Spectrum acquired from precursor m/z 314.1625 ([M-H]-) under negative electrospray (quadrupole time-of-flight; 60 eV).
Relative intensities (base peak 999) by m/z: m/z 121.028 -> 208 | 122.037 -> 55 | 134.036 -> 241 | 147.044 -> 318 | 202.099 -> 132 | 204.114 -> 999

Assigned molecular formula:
C16H21N5O2
Structure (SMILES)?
Cn1nc(C(=O)Nc2cc(C3CCCCCC3)[nH]n2)ccc1=O
Identity:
N-(5-cycloheptyl-1H-pyrazol-3-yl)-1-methyl-6-oxo-1,6-dihydropyridazine-3-carboxamide
